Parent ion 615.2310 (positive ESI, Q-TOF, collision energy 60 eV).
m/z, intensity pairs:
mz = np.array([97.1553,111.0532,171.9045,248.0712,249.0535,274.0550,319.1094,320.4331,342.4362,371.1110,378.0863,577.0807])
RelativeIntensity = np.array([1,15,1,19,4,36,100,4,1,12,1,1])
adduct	[2M+Na]+
formula	C14H20N2O3S
precursor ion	C28H40N4NaO6S2+
rdbe	6
groups	amide; imide; methoxy; urea; thioether; benzene ring
smiles	CCNC(=O)NC(=O)C(C)SCc1cccc(OC)c1
name	3-ethyl-1-(2-{[(3-methoxyphenyl)methyl]sulfanyl}propanoyl)urea
